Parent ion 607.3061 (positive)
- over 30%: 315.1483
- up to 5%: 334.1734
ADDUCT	[2M+Na]+
FORMULA	C16H21FN2O2
INSTRUMENT	Bruker timsTOF Pro 2
COLLISION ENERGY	20 eV
CCS	229.7
